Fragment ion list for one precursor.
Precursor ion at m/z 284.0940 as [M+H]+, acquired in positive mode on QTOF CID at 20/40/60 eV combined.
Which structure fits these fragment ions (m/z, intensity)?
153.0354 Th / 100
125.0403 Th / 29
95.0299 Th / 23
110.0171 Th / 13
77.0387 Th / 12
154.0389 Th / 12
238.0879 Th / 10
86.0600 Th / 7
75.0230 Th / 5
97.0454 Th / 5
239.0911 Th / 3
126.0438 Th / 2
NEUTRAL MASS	283.0856
FRAGMENTS	153.0354 C8H6FO2+; 125.0403 C7H6FO+; 95.0299 C6H4F+
DIAGNOSTIC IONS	77.0387 = phenyl
FORMULA	C13H14FNO5
GROUPS	carboxylic acid, amide, methoxy, benzene ring, aryl fluoride
SMILES	COc1cc(C(=O)NC2CCOC2C(=O)O)ccc1F
